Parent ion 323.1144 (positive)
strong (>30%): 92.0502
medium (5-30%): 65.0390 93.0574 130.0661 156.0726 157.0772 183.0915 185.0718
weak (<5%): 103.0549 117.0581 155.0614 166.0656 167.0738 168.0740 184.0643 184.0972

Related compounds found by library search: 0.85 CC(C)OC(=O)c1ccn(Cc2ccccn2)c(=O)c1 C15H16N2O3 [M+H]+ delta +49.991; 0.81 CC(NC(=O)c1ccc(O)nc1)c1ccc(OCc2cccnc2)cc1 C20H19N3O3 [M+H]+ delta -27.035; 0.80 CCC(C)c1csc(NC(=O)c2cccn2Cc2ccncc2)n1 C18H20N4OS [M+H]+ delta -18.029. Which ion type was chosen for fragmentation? [M+H]+. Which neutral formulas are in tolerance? C17H14N4O3 (+1.7 ppm), C13H19FO8 (+2.3 ppm), C16H19ClN2O3 (-4.0 ppm), C11H18F4O6 (+9.8 ppm); 63 CHNOPSFCl formulas within 10 ppm. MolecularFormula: C17H14N4O3. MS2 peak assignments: 185.0718 C11H9N2O+, 184.0643 C11H8N2O+, 183.0915 C12H11N2+, 157.0772 C10H9N2+, 155.0614 C10H7N2+, 92.0502 C6H6N+, 65.0390 C5H5+. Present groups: amide, nitro, benzene ring, pyridine. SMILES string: O=C(Nc1cccc([N+](=O)[O-])c1)c1cccn1Cc1cccnc1. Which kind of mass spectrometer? Bruker timsTOF Pro 2. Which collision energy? 60 eV. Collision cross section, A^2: 170.8.
